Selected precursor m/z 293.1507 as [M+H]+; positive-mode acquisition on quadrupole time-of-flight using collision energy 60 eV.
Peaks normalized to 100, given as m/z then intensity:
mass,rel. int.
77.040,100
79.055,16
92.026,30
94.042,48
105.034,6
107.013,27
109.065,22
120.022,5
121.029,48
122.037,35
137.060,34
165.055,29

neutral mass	292.1423
precursor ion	C15H21N2O4+
fragments	121.029 C7H5O2+; 94.042 C6H6O+; 77.040 C6H5+
diagnostic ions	105.034 = benzoyl; 77.040 = phenyl
formula	C15H20N2O4
rdbe	7
groups	amide, methoxy, benzene ring, piperidine
name	1-(3,4-dimethoxybenzoyl)piperidine-4-carboxamide
smiles	COc1ccc(C(=O)N2CCC(C(N)=O)CC2)cc1OC
